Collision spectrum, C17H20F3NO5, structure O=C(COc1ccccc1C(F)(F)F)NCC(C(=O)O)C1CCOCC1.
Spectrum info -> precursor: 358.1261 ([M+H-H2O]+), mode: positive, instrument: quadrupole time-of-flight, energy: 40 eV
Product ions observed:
95.0494,94% C6H7O+; 120.0823,75%; 127.0350,100% C7H5F2+; 185.0595,59%
268.0064,8%
CCS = 180.7
